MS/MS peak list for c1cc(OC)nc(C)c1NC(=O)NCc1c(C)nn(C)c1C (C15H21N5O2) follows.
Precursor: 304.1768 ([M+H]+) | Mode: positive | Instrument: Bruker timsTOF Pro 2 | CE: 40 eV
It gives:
STRONG: 123.092 [C7H11N2+], 165.066 [C8H9N2O2+]
MEDIUM: 111.092 [C6H11N2+], 150.043, 166.098 [C8H12N3O+]
WEAK: 109.077 [C6H9N2+], 124.064, 139.087 [C7H11N2O+]
CCS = 178.3
